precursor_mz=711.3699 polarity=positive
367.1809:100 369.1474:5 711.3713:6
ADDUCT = [2M+Na]+
FORMULA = C20H25FN2O2
RDBE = 9
INSTRUMENT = Bruker timsTOF Pro 2
COLLISION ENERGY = stepped 20/40/60 eV
CCS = 254.8
